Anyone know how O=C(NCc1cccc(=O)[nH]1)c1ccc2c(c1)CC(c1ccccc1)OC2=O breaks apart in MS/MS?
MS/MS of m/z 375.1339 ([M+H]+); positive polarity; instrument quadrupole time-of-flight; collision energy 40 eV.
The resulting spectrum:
ProductMz | 80.0505 | 108.0450 | 117.0343 | 167.0862 | 177.0707 | 178.0783 | 179.0859 | 195.0812 | 205.0657 | 223.0762 | 233.0610 | 251.0711
Height | 4.8 | 8.4 | 3.2 | 7.6 | 12.5 | 28.8 | 23.0 | 6.2 | 20.5 | 14.0 | 3.8 | 100.0
ion | C5H6N+ | C6H6NO+ | C8H5O+ | C13H11+ | C14H9+ | C14H10+ | C14H11+ | C14H11O+ | C15H9O+ | C15H11O2+ | C16H9O2+ | C16H11O3+
